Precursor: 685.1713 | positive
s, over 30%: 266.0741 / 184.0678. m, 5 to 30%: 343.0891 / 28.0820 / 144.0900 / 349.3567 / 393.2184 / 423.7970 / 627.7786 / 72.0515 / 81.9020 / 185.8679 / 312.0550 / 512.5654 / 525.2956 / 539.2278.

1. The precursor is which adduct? [2M+H]+
2. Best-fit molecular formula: C13H18N4O3S2
3. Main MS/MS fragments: 343.0891 C13H19N4O3S2+
4. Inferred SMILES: Cc1nc(S(=O)(=O)Nc2cccc(N=S(C)(C)=O)c2)cn1C
5. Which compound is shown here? N-(3-{[dimethyl(oxo)-lambda6-sulfanylidene]amino}phenyl)-1,2-dimethyl-1H-imidazole-4-sulfonamide
6. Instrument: Bruker timsTOF Pro 2
7. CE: 20/40/60 eV combined
8. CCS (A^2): 230.5
